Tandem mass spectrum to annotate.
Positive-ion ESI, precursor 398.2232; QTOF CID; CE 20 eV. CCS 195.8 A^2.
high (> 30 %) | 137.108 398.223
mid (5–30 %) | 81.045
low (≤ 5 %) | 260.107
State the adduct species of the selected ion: [M+H]+
Which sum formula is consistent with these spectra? C18H31N5O3S
Which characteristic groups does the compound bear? amide; sulfone; tertiary amine; piperazine; pyrazole
What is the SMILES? CC(C)(C)n1cc(CN2CCN(CC(=O)NC3CCS(=O)(=O)C3)CC2)cn1
